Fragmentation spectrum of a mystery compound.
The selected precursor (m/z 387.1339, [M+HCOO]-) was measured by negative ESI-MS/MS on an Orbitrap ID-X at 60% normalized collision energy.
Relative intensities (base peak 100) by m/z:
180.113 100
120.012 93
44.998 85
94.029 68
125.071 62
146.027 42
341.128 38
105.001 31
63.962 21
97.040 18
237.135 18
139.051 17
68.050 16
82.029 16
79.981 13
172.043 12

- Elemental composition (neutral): C14H22N4O4S
- SMILES: Cn1cc(N2CCC(NS(=O)(=O)C3CC3)CC2)c(=O)n(C)c1=O
